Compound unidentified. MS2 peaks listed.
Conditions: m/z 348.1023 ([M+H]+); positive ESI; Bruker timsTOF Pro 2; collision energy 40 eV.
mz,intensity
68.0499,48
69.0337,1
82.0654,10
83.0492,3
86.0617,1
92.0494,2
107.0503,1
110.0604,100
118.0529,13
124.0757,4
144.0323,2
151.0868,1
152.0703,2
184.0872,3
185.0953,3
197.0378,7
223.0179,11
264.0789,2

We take [M+H]+, so the intact neutral weighs 348.1023 - 1.0073 = 347.0950 Da.
Only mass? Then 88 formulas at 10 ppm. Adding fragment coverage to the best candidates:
C15H15FN5O2P +0.8 ppm, 100%
C14H22NO5PS -1.7 ppm, 100%
C14H11F2N7O2 +2.3 ppm, 100%
C16H17N3O4S +3.0 ppm, 100%
Fragment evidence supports C16H17N3O4S and C14H11F2N7O2 equally; accepted formula C16H17N3O4S at +3.0 ppm with RDBE 10.
MS2 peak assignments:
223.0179 C9H7N2O3S+, loss of C7H11NO
197.0378 C8H9N2O2S+, loss of C8H9NO2
124.0757 C7H10NO+, loss of C9H8N2O3S
118.0529 C7H6N2+, loss of C9H12NO4S
110.0604 C6H8NO+, loss of C10H10N2O3S
82.0654 C5H8N+, loss of C11H10N2O4S
68.0499 C4H6N+, loss of C12H12N2O4S
It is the C16H17N3O4S compound drawn as Cc1noc(C)c1CCc1nc(-c2ccc(S(C)(=O)=O)cc2)no1.
